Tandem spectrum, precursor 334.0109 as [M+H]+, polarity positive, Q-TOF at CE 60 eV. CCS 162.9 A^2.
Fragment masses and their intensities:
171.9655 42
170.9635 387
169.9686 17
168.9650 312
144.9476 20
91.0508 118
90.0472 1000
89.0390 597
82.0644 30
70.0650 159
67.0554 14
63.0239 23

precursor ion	C12H17BrNO3S+
fragments	168.9650 C7H6Br+, 90.0472 C7H6+, 89.0390 C7H5+, 82.0644 C5H8N+, 70.0650 C4H8N+
formula	C12H16BrNO3S
rdbe	5
smiles	Cc1cc(Br)cc(S(=O)(=O)N2CCCC2CO)c1
